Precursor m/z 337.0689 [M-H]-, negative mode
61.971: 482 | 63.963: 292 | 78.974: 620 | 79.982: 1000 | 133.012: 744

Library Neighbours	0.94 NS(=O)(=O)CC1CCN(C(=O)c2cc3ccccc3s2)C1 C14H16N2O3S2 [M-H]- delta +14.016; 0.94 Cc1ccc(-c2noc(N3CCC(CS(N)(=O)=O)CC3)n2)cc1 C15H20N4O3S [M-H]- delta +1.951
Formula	C15H18N2O3S2
Precursor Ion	C15H17N2O3S2-
Smiles	NS(=O)(=O)CC1CCN(C(=O)c2cc3ccccc3s2)CC1
Instrument	Bruker timsTOF Pro 2
Collision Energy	60 eV
Ccs	188.3
